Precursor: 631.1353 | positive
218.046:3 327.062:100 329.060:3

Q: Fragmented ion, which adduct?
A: [2M+Na]+
Q: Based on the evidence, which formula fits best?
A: C14H13ClN4O2
Q: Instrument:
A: Bruker timsTOF Pro 2
Q: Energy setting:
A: 20/40/60 eV combined
Q: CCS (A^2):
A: 234.7
